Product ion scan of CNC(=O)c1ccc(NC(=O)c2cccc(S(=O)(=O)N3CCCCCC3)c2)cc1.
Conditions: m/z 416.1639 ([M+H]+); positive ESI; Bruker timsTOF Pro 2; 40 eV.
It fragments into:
# > 30 %
121.029, 266.085, 385.122
# 5–30 %
98.097, 105.034, 168.996, 198.056, 224.070
CCS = 195.3
